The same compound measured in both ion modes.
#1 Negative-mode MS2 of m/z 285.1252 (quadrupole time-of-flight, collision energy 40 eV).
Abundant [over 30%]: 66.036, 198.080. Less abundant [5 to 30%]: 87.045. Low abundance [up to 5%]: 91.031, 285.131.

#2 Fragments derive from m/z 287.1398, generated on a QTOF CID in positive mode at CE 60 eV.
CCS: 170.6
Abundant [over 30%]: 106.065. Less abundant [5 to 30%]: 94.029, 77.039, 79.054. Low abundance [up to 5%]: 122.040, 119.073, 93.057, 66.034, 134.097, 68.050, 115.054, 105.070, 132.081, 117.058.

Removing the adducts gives 286.1325 from 285.1252 as [M-H]-, 286.1325 from 287.1398 as [M+H]+.
FORMULA	C16H18N2O3
FRAGMENTS	from the [M-H]- precursor, 198.080 C12H10N2O-, 87.045 C4H7O2-, 66.036 C4H4N-
SMILES	COC(=O)C(C)Cc1ccc(NC(=O)c2ccc[nH]2)cc1
NAME	methyl 2-methyl-3-[4-(1H-pyrrole-2-amido)phenyl]propanoate
